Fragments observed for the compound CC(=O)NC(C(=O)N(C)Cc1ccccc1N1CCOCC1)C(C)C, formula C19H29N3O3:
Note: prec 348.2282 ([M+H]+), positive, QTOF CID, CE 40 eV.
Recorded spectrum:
dominant, 30-100%: 176.1076 [C11H14NO+]. intermediate, 5-30%: 148.1128 [C10H14N+] 146.0971 [C10H12N+] 118.0657 [C8H8N+] 114.0918 [C6H12NO+] 72.0808 [C4H10N+]. minor, 0-5%: 134.0965 [C9H12N+] 133.0890 [C9H11N+] 132.0812 [C9H10N+] 131.0735 [C9H9N+] 120.0814 [C8H10N+] 117.0578 [C8H7N+].
Collision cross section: 178.0
